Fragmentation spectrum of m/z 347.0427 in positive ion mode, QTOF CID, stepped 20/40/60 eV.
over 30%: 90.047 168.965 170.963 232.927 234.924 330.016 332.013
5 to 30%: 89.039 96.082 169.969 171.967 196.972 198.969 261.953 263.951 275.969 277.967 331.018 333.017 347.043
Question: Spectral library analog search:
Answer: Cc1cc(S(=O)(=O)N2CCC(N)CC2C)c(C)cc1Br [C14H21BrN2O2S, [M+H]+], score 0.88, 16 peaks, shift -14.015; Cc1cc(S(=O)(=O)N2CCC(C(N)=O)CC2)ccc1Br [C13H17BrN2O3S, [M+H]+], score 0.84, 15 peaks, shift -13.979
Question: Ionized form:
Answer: [M+H]+
Question: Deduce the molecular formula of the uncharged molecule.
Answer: C13H19BrN2O2S
Question: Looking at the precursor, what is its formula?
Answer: C13H20BrN2O2S+
Question: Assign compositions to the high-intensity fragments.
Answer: 330.016 C13H17BrNO2S+; 168.965 C7H6Br+; 90.047 C7H6+
Question: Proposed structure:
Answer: Cc1cc(S(=O)(=O)N2CCC(N)CC2C)ccc1Br
